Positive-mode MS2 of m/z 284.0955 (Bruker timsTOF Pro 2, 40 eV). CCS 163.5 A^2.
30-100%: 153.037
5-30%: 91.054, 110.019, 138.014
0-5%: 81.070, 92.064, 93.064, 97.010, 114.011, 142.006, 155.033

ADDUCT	[M+H]+
FORMULA	C13H17NO4S
SMILES	CCc1sc(C(=O)N2CCOCC2C(=O)O)cc1C
